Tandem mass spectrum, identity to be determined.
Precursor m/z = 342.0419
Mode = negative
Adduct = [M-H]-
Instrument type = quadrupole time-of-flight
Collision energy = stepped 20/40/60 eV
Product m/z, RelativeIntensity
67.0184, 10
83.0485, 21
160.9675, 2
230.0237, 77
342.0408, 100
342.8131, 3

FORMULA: C14H15Cl2N3O3
SMILES: O=C(O)C1CC1C(=O)N1CCN(c2ncc(Cl)cc2Cl)CC1
